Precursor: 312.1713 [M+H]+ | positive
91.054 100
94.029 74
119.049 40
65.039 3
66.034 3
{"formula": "C18H21N3O2", "smiles": "Cc1ccc(C(=O)N2CCC(NC(=O)c3cc[nH]c3)CC2)cc1", "instrument": "Bruker timsTOF Pro 2", "collision_energy": "60 eV", "ccs": "177.9"}
